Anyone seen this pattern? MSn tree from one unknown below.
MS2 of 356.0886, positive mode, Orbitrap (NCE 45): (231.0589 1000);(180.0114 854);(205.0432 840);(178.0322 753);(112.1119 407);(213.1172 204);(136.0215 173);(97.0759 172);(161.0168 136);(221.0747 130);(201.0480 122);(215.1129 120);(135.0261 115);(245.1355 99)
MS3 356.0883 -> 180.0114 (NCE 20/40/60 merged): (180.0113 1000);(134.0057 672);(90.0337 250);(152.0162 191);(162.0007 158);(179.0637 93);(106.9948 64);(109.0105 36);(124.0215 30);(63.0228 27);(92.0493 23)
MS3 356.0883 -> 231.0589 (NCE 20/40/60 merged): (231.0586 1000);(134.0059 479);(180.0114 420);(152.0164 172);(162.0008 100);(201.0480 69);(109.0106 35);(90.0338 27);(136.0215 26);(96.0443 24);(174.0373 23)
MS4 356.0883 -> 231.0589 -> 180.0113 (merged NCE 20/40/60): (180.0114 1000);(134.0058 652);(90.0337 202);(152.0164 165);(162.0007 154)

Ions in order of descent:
C18H18N3OS2+ -(C6H7NS)-> C12H11N2OS+
Adduct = [M+H-H2O]+
Formula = C18H19N3O2S2
Smiles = O=C(c1nc2ccccc2s1)N1CCN(CC(O)c2cccs2)CC1
